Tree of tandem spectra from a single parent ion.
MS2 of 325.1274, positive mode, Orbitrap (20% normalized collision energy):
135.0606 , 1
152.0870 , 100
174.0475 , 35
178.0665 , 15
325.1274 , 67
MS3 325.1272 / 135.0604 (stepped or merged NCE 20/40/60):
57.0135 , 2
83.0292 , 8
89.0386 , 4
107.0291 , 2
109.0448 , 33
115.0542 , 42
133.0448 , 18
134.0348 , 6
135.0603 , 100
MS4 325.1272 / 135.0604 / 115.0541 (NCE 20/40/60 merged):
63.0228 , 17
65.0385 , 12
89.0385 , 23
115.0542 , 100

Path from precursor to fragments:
C15H16F3N4O+, minus C6H8F2N4O gives C9H8F+, minus FH gives C9H7+
ADDUCT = [M+H]+
FORMULA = C15H15F3N4O
SMILES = O=C(Nc1ccn(CC(F)F)n1)N1CCc2cc(F)ccc2C1
